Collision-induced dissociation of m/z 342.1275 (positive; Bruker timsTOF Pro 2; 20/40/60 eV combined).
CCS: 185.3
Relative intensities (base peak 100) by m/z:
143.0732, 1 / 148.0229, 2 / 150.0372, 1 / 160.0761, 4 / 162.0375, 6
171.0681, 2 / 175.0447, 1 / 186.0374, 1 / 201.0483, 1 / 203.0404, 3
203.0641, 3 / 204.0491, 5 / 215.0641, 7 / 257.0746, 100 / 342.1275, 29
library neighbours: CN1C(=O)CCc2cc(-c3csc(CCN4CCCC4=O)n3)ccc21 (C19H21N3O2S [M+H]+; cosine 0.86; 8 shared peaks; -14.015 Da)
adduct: [M+H]+
candidate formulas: C18H19N3O2S (+1.2 ppm), C15H18ClF2N5 (-4.9 ppm), C13H19F4N3OS (+5.1 ppm), C15H20ClF4NO (+9.6 ppm); 62 CHNOPSFCl formulas within 10 ppm
formula: C18H19N3O2S
fragments: 257.0746 C14H13N2OS+; 215.0641 C12H11N2S+
smiles: O=C1CCc2cc(-c3csc(CCN4CCCC4=O)n3)ccc2N1
